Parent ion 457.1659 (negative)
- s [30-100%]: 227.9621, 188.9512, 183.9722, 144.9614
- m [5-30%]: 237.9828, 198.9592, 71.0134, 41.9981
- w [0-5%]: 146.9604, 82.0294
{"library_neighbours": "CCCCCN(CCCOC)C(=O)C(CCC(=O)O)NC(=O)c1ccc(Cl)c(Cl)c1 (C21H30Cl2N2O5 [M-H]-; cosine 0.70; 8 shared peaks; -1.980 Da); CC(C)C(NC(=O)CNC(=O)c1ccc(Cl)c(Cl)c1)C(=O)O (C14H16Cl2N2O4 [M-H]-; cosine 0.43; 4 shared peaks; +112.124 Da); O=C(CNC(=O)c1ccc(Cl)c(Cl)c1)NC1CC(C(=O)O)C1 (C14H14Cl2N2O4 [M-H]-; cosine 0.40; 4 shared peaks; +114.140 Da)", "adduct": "[M-H]-", "neutral_mass": "458.1739", "candidate_formulas": "C13H30N8O6S2 (+0.4 ppm), C17H31FN2O9S (-0.6 ppm), C22H32Cl2N2O4 (-1.6 ppm), C17H19F5N10 (+3.8 ppm), C21H23FN6O5 (+3.9 ppm); 126 CHNOPSFCl formulas within 5 ppm", "formula": "C22H32Cl2N2O4", "diagnostic_ions": "41.9981 = cyanate", "groups": "carboxylic acid; amide; benzene ring; aryl chloride", "smiles": "CCCCCN(CCCCC)C(=O)C(CCC(=O)O)NC(=O)c1ccc(Cl)c(Cl)c1", "name": "Lorglumide", "instrument": "Orbitrap ID-X", "collision_energy": "NCE 60%"}
